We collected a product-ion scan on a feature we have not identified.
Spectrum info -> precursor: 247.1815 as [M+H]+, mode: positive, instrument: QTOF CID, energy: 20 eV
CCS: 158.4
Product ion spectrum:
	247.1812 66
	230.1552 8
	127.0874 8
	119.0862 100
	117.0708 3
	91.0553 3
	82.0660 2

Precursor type [M+H]+; M(neutral) = 247.1815 - 1.0073 = 246.1742 Da.
Accurate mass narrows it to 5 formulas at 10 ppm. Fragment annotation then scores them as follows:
C12H23FN2O2 -0.5 ppm, 8%
C13H27O2P -2.6 ppm, 0%
C15H22N2O +4.1 ppm, 98%
C12H26N2OS -9.6 ppm, 8%
Preferred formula C15H22N2O -- +4.1 ppm, RDBE 6, strongest fragment support.
Formulas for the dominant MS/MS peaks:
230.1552 C15H20NO+, loss of ammonia (H3N)
127.0874 C6H11N2O+, loss of C9H12
119.0862 C9H11+, loss of C6H12N2O
117.0708 C9H9+, loss of C6H14N2O
Taken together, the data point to O=C(N)C1CN(Cc2ccccc2CC)CC1C (C15H22N2O).
Heads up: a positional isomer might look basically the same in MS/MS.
